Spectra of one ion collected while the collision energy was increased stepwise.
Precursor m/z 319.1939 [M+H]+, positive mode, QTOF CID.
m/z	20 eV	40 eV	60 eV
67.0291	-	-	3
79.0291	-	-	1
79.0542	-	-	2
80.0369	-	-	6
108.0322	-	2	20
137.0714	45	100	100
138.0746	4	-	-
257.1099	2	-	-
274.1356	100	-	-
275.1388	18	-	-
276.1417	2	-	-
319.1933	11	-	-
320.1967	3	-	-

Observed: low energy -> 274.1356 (C15H17FN3O+) base peak; high energy -> 137.0714 (C7H9N2O+) base peak.
- Provide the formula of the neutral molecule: C17H23FN4O
- What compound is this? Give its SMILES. C(=O)(NCC(c1cccc(F)c1)N(C)C)c1cc(CCC)[nH]n1
